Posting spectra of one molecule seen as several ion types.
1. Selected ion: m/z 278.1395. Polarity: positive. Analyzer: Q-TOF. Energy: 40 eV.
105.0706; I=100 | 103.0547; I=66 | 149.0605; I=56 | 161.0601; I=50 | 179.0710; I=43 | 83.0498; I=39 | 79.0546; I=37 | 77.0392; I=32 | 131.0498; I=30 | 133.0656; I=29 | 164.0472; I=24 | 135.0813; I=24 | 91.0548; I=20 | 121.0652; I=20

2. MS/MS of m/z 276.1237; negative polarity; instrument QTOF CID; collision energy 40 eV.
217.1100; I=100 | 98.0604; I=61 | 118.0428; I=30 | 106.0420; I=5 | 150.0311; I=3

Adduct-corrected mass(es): 277.1322 from 278.1395 as [M+H]+; 277.1310 from 276.1237 as [M-H]-.
Formula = C15H19NO4
Fragments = from the [M+H]+ precursor, 179.0710 C10H11O3+; 161.0601 C10H9O2+; 149.0605 C9H9O2+; 105.0706 C8H9+; 103.0547 C8H7+
Name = 3-methoxy-4-{2-[(1-methylcyclopropyl)formamido]ethyl}benzoic acid
Smiles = COc1cc(C(=O)O)ccc1CCNC(=O)C1(C)CC1
